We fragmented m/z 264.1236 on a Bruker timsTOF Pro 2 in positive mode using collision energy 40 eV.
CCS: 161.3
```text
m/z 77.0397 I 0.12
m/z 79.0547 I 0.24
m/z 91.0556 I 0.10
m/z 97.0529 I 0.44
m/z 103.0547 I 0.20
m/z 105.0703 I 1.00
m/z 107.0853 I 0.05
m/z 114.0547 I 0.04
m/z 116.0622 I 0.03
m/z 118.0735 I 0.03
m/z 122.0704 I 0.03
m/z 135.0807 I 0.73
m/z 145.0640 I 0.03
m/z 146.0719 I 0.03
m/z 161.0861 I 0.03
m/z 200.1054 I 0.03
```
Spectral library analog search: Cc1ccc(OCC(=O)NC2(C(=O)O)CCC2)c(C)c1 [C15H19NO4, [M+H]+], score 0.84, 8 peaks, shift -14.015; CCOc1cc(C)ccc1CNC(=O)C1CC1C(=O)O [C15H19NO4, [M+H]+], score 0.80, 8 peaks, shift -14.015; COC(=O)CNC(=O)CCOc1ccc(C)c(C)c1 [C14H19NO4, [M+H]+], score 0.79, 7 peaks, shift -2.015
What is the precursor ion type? [M+H]+
MONOISOTOPIC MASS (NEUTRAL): 263.1158
Possible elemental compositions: C14H17NO4 (+2.1 ppm), C11H18FNO5 (-2.2 ppm), C9H18ClN5O2 (+5.4 ppm); 15 CHNOPSFCl formulas within 10 ppm
Best-fit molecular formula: C14H17NO4
What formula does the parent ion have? C14H18NO4+
Product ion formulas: 135.0807 C9H11O+; 105.0703 C8H9+; 103.0547 C8H7+; 97.0529 C5H7NO+; 79.0547 C6H7+
Any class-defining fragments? 77.0397 = phenyl
2D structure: Cc1ccc(C)c(OCC(=O)NC2(C(=O)O)CC2)c1
